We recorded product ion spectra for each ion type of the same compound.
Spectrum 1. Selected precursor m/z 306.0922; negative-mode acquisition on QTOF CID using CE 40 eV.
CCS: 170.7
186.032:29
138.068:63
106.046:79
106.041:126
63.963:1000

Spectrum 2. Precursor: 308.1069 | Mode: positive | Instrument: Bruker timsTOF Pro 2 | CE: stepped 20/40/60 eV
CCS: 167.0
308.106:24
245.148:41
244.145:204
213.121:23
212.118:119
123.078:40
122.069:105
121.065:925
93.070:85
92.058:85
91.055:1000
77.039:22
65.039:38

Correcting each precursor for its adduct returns 307.0995 from 306.0922 as [M-H]-, 307.0996 from 308.1069 as [M+H]+.
1. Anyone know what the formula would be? C14H17N3O3S
2. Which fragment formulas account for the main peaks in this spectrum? from the [M-H]- precursor, 106.041 C5H4N3-, 63.963 O2S-
3. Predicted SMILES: COc1ccccc1CS(=O)(=O)Cc1nc(C2CC2)n[nH]1
4. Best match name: 3-cyclopropyl-5-{[(2-methoxyphenyl)methanesulfonyl]methyl}-1H-1,2,4-triazole
